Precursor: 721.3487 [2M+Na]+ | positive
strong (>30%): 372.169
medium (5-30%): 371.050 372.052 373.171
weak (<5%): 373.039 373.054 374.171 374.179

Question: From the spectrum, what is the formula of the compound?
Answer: C21H23N3O2
Question: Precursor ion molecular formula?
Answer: C42H46N6NaO4+
Question: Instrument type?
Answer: Bruker timsTOF Pro 2
Question: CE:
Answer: 40 eV
Question: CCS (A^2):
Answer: 256.0
